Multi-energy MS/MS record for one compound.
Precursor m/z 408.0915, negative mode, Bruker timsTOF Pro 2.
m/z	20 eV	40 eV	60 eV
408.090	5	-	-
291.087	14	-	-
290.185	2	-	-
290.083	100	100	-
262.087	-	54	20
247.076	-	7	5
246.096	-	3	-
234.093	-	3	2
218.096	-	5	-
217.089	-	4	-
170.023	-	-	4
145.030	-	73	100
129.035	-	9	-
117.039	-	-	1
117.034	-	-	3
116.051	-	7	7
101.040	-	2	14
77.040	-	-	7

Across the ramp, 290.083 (C18H12NO3-) is the base peak at the low end and 145.030 (C9H5O2-) at the high end.
So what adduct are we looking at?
[M-H]-
Annotated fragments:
290.083 C18H12NO3-, 262.087 C17H12NO2-, 145.030 C9H5O2-, 101.040 C8H5-
Chemical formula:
C22H19NO5S
Please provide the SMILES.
Cc1ccc(C2c3c(oc4ccccc4c3=O)C(=O)N2C2CCS(=O)(=O)C2)cc1
